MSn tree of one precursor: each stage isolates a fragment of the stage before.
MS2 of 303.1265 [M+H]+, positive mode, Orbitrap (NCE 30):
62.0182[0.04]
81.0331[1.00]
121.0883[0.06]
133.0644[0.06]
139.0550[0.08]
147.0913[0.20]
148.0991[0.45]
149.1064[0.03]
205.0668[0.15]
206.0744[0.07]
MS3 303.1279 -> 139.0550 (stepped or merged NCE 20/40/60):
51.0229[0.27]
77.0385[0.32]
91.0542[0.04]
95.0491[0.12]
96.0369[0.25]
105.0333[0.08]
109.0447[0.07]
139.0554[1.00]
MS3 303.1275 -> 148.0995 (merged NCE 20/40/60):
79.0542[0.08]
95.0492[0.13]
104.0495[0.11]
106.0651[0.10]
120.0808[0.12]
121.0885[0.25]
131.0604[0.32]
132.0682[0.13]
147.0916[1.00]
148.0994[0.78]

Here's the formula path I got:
C15H19N4OS+ -(C6H7N2OS)-> C9H12N2+
Formula: C15H18N4OS. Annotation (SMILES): CN(C)c1ccc(C=NNC(=S)NCc2ccco2)cc1.
